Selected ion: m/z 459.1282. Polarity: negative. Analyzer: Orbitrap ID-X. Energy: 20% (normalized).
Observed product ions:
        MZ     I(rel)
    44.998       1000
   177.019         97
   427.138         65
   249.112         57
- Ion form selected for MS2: [M+HCOO]-
- Which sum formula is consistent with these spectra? C22H22O8
- Based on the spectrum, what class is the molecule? Lignans, neolignans and related compounds > Lignan lactones > Podophyllotoxins
- Metabolite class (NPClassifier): Shikimates and Phenylpropanoids > Lignans > Arylnaphthalene and aryltetralin lignans
- Elucidated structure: COc1cc(C2c3cc4c(cc3C(O)C3COC(=O)C23)OCO4)cc(OC)c1OC
- Occurrence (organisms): Sinopodophyllum hexandrum, Podophyllum peltatum and others
